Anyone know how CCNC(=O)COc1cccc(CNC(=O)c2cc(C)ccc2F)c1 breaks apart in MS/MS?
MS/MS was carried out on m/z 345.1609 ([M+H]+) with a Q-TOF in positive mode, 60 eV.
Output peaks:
msms = [(77.0388, 0.36), (79.0546, 0.09), (83.0294, 0.06), (91.0546, 0.76), (93.0703, 0.09), (103.0545, 0.04), (107.0495, 1.00), (109.0450, 0.31), (121.0654, 0.07), (137.0408, 0.35)]
